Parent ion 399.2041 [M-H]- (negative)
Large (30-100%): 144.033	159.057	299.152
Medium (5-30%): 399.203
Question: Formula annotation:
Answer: C21H28N4O4
Question: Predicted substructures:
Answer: amide, carbamate, benzene ring, piperidine
Question: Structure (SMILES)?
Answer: Cc1noc(-c2ccc(C(=O)NC3(C)CCN(C(=O)OC(C)(C)C)CC3)cc2)n1
Question: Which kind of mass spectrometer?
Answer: Bruker timsTOF Pro 2
Question: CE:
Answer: 40 eV
Question: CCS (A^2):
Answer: 212.1
